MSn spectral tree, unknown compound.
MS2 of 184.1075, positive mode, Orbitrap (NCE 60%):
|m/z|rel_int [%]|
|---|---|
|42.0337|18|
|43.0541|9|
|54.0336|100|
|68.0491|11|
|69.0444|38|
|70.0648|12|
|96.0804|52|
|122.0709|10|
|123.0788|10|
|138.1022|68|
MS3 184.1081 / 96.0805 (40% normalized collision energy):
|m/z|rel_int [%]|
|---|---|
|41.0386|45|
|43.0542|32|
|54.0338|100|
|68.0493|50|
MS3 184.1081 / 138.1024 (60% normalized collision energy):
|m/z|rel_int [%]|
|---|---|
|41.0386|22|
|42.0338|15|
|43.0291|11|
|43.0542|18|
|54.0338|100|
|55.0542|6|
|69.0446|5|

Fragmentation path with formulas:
C8H14N3O2+, minus CH2O2 gives C7H12N3+
1. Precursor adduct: [M+H]+
2. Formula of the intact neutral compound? C8H13N3O2
3. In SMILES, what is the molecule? CC(C)c1nc(CC(=O)O)n(C)n1
